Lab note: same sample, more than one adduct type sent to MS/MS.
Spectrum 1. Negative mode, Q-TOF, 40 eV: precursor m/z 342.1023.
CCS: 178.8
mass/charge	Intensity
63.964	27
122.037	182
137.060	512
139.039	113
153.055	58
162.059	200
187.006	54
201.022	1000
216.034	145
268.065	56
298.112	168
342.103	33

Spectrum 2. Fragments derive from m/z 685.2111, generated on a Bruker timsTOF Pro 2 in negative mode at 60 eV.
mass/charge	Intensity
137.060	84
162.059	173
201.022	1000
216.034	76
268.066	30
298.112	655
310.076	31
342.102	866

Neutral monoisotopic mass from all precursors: 343.1096 from 342.1023 as [M-H]-; 343.1092 from 685.2111 as [2M-H]-.
Question: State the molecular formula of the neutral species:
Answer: C15H21NO6S
Question: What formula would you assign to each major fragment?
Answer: from the [M-H]- precursor, 298.112 C14H20NO4S-, 201.022 C8H9O4S-, 162.059 C6H12NO2S-, 137.060 C8H9O2-, 122.037 C7H6O2-
Question: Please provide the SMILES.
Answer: COc1cc(OC)cc(S(=O)(=O)N2CCC(C(=O)O)C(C)C2)c1
Question: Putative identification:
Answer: 1-(3,5-dimethoxybenzenesulfonyl)-3-methylpiperidine-4-carboxylic acid
